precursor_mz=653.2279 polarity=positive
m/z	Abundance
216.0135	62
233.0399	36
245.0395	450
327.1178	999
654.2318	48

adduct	[2M+H]+
formula	C15H19FN2O3S
groups	amide, sulfonamide, benzene ring, aryl fluoride
smiles	CC(=O)Nc1cc(S(=O)(=O)NC2CC2C2CCC2)ccc1F
name	rac-N-(5-{[(1R,2S)-2-cyclobutylcyclopropyl]sulfamoyl}-2-fluorophenyl)acetamide
instrument	Bruker timsTOF Pro 2
collision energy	20 eV
ccs	240.5
